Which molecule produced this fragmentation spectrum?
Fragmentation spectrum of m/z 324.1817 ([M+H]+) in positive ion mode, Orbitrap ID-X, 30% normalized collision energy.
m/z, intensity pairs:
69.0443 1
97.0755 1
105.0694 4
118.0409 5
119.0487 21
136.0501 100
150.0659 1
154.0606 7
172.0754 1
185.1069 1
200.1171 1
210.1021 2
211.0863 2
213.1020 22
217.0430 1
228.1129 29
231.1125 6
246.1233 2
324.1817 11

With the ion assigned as [M+H]+, the free molecule has mass 324.1817 - 1.0073 = 323.1744.
Considering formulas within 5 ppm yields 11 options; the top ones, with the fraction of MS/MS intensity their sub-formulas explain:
C18H21N5O -0.6 ppm, 93%
C10H23ClFN9 -1.5 ppm, 36%
C15H22FN5O2 -4.1 ppm, 73%
Record: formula C18H21N5O; mass accuracy -0.6 ppm; RDBE 11; chosen by fragment support.
Proposed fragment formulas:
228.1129 C13H14N3O+, loss of C5H8N2
213.1020 C13H13N2O+, loss of C5H9N3
136.0501 C6H6N3O+, loss of C12H16N2
119.0487 C8H7O+, loss of C10H15N5
Which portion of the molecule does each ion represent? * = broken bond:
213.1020 *C(=O)c1cccc(Cn2nc(C)cc2C)c1
136.0501 *C(=O)Nc1c(C)n[nH]c1C
119.0487 *Cc1cccc(C(*)=O)c1
Confirmed: Cc1cc(C)n(Cc2cccc(C(=O)Nc3c(C)n[nH]c3C)c2)n1 (C18H21N5O).
